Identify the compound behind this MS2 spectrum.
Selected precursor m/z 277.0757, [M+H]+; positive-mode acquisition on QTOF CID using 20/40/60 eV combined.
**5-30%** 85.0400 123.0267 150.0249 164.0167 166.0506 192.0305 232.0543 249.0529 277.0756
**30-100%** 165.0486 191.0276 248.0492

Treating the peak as [M+H]+ leaves a neutral of 277.0757 - 1.0073 = 276.0684 Da.
Searched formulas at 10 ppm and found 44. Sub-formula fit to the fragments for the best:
C12H12N4O2S +1.2 ppm, 92%
C11H14ClFN2O3 +2.6 ppm, 90%
C7H12F4N4OS +5.9 ppm, 90%
Candidate C12H12N4O2S preferred (+1.2 ppm, RDBE 9); candidates such as C11H14ClFN2O3 achieve the same coverage only with more heteroatom kinds.
Proposed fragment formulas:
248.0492 C11H10N3O2S+, loss of CH3N
232.0543 C11H10N3OS+, loss of formamide (or NH3 + CO) (CH3NO)
191.0276 C9H7N2OS+, loss of C3H6N2O
165.0486 C8H9N2S+, loss of C4H4N2O2
85.0400 C3H5N2O+, loss of C9H8N2OS
Assign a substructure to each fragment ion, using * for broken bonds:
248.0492 *C(=O)NC(*)C(=O)Nc1nc2ccc(C)cc2s1
191.0276 *C(=O)Nc1nc2ccc(C)cc2s1
165.0486 *Nc1nc2ccc(C)cc2s1
85.0400 *C1CNC(=O)N1
On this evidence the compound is N-(6-methyl-1,3-benzothiazol-2-yl)-2-oxoimidazolidine-4-carboxamide (C12H12N4O2S), SMILES Cc1ccc2nc(NC(=O)C3CNC(=O)N3)sc2c1.
Any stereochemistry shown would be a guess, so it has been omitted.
